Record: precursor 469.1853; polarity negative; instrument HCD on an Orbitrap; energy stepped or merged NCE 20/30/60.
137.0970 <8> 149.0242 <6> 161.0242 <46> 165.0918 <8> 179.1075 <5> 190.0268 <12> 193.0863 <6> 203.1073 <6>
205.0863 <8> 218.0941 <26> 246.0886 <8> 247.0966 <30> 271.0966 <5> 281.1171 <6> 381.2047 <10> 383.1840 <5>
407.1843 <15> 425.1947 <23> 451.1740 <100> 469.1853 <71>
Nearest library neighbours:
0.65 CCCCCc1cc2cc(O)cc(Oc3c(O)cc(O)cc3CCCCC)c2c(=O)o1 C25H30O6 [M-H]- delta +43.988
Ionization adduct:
[M-H]-
Which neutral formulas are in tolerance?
C28H24F2N4O (+1.6 ppm), C14H30F4N6O5S (-1.9 ppm), C26H30O8 (-3.2 ppm), C19H35F5O3S2 (-4.7 ppm); 131 CHNOPSFCl formulas within 5 ppm
Deduce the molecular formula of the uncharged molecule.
C26H30O8
Which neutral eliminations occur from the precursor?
H2O (water) to 451.1740; CO2 (carbon dioxide) to 425.1947
Chemotaxonomic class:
Phenylpropanoids and polyketides / Isocoumarins and derivatives
Enter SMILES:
c1c(O)c(Oc2cc(O)cc3cc(CCCCC)oc(=O)c23)c(CCCCC)c(C(=O)O)c1O
